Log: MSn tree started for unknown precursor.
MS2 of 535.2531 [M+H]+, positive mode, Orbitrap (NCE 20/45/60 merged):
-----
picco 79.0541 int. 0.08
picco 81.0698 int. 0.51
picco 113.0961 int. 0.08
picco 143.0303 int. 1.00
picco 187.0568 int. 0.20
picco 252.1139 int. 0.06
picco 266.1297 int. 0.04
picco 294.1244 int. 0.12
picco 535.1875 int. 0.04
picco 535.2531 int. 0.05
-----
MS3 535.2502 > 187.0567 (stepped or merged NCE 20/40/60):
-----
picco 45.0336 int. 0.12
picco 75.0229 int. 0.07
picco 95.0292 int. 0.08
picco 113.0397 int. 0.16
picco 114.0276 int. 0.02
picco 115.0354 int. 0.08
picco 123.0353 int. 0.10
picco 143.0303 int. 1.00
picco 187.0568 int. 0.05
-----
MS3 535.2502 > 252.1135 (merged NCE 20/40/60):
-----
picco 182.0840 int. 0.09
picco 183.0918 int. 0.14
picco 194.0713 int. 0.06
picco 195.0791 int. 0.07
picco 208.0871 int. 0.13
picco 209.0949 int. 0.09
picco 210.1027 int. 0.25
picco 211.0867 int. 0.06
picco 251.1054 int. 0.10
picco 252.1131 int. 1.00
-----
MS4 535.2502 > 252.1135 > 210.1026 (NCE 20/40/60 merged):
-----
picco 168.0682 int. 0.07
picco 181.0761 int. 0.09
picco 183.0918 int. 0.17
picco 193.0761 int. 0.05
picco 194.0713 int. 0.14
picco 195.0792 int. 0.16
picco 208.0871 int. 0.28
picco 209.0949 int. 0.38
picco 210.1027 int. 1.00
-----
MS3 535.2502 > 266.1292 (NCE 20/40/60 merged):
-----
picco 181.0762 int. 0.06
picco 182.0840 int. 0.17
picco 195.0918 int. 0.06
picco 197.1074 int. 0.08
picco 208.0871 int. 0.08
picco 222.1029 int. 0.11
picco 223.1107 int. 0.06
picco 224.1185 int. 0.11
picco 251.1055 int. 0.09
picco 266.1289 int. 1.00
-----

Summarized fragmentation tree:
C30H33F2N4O3+ -(C15H19F2NO2)-> C15H14N3O+ -(C2H2O)-> C13H12N3+
C30H33F2N4O3+ -(C14H17F2NO2)-> C16H16N3O+
Q: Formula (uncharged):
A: C30H32F2N4O3
Q: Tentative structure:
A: COC1CCC(n2c(C3CCCC(=O)N3c3ccc(F)c(F)c3)nc3cc(-c4c(C)noc4C)ccc32)CC1
Q: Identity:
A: Inobrodib
